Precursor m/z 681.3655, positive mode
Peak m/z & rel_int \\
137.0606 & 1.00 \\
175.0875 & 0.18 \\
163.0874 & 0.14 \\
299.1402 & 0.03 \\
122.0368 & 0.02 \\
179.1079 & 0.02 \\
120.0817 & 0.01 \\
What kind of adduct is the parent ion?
[2M+H]+
Candidate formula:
C20H24N2O3
What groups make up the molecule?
lactam, methoxy, aniline nitrogen, benzene ring
Give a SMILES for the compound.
COc1cc(CNc2ccc3c(c2)C(=O)NCC3)ccc1OC(C)C
Instrument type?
Bruker timsTOF Pro 2
CE:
60 eV
CCS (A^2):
255.8
